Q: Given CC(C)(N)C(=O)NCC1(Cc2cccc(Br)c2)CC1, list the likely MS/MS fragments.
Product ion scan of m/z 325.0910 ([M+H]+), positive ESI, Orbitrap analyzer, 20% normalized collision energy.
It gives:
LOW: 240.0385 [C11H15BrN+] / 280.0699 [C14H19BrN+] / 325.0912 [C15H22BrN2O+]. MID: 144.0934 [C11H12+] / 268.0334 [C12H15BrNO+]. HIGH: 58.0651 [C3H8N+] / 223.0120 [C11H12Br+].
